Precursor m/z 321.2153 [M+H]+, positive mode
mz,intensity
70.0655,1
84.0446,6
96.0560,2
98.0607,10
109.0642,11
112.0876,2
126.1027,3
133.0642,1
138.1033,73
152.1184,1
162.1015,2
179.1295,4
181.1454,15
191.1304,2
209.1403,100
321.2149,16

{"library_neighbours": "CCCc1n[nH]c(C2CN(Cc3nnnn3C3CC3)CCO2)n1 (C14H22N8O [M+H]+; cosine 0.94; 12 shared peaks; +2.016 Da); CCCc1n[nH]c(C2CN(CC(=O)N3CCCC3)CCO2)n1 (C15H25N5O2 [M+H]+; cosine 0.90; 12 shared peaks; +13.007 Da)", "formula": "C14H24N8O", "rdbe": "7", "smiles": "n1nnc(CN2CCOC(c3nc(CCC)n[nH]3)C2)n1CCC", "instrument": "Bruker timsTOF Pro 2", "collision_energy": "20/40/60 eV combined", "ccs": "176.8"}
